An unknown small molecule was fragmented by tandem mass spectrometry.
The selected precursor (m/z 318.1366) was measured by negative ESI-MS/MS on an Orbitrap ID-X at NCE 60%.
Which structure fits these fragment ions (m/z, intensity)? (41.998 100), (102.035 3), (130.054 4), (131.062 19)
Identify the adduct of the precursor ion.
[M-H]-
Which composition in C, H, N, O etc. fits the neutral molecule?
C18H17N5O
Propose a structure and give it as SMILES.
Cc1nc2ccccc2n1Cc1nc2ccccc2n1CC(N)=O
